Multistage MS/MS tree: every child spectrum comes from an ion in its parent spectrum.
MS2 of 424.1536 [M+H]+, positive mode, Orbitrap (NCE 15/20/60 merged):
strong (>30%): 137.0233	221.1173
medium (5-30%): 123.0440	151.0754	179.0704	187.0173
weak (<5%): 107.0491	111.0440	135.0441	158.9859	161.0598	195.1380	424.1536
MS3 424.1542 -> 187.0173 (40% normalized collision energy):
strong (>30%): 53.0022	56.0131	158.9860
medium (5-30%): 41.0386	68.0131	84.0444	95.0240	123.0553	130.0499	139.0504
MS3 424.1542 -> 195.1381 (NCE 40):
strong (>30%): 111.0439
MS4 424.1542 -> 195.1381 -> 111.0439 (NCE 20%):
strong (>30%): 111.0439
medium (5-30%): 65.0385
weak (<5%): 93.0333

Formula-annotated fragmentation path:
C19H26N3O6S+ -(C13H19NO3)-> C6H7N2O3S+
C19H26N3O6S+ -(C7H7N3O4S)-> C12H19O2+
{"formula": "C19H25N3O6S", "smiles": "C1CCOc2c(S(=O)(=O)NC(=O)c3ccc(OCCC)cc3OCCC)cnn21"}
